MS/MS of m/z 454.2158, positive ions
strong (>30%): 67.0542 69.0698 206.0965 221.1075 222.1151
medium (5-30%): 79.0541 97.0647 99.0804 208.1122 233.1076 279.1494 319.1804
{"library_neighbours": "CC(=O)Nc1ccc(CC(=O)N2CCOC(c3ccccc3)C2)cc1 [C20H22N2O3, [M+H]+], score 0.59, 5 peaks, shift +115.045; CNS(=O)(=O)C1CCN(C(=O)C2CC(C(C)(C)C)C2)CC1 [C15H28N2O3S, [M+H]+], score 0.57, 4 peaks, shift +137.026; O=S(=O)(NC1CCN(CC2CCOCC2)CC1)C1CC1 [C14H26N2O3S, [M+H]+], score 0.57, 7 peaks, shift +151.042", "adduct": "[M+H]+", "candidate_formulas": "C25H31N3O3S (-0.2 ppm), C17H33ClFN7O2S (-0.8 ppm), C28H27F4N (+1.2 ppm), C21H35F3NO2PS (+1.5 ppm); 76 CHNOPSFCl formulas within 5 ppm", "formula": "C25H31N3O3S", "precursor_ion": "C25H32N3O3S+", "smiles": "O=S1(=O)CCN(Cc2cc(NCC3CCOCC3)c3[nH]c(-c4ccccc4)cc3c2)CC1", "instrument": "Orbitrap ID-X", "collision_energy": "60% (normalized)"}
